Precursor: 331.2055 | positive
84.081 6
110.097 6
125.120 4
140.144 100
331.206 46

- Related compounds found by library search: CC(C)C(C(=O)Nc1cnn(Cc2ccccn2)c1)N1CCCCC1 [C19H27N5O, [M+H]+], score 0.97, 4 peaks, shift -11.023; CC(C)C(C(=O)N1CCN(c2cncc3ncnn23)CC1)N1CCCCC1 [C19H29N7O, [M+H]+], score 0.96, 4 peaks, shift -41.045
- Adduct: [M+H]+
- Neutral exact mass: 330.1977
- Which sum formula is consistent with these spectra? C16H30N2O3S
- Can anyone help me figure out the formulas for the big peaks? 140.144 C9H18N+, 125.120 C8H15N+, 110.097 C7H12N+, 84.081 C5H10N+
- Proposed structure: CC(C)C(C(=O)NCC1CCCCS1(=O)=O)N1CCCCC1
- Instrument: Bruker timsTOF Pro 2
- Energy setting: 20/40/60 eV combined
- Collision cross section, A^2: 176.6
